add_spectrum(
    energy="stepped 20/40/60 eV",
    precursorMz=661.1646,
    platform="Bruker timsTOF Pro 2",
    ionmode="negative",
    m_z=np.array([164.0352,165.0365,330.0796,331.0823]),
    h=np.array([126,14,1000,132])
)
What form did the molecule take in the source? [2M-H]-. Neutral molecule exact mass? 331.0856. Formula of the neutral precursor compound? C17H14FNO5. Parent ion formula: C34H27F2N2O10-. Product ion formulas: 164.0352 C8H6NO3-. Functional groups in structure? carboxylic acid, amide, benzene ring, aryl fluoride. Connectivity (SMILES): O=C(O)CC(NC(=O)c1cccc2c1OCO2)c1ccc(F)cc1.
